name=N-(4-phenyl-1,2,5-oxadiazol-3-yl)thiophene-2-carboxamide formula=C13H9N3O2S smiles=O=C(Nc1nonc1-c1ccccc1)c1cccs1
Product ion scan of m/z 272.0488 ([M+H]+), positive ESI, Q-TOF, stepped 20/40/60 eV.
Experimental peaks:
picco 77.0399 int. 4 (C6H5+)
picco 82.9960 int. 5 (C4H3S+)
picco 85.0117 int. 2 (C4H5S+)
picco 110.9911 int. 100 (C5H3OS+)
picco 120.0454 int. 4
picco 153.0128 int. 6
picco 242.0515 int. 7
picco 272.0493 int. 6 (C13H10N3O2S+)
